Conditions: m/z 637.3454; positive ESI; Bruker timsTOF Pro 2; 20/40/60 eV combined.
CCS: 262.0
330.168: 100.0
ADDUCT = [2M+Na]+
FORMULA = C17H25NO4
